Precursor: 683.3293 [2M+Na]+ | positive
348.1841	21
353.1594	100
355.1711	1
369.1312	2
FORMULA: C17H22N4O3
FRAGMENTS: 353.1594 C17H22N4NaO3+
INSTRUMENT: Bruker timsTOF Pro 2
COLLISION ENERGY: 20 eV
CCS: 249.2
